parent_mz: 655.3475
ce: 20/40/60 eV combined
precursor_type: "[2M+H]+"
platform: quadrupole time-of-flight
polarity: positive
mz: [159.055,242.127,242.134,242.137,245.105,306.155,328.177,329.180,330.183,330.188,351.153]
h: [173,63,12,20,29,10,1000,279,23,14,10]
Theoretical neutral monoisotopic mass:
327.1695
Chemical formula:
C17H21N5O2
Give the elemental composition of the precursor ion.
C34H43N10O4+
Candidate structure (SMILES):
Cc1ccn2cc(C(=O)N3CCC(N4CCNC4=O)CC3)nc2c1
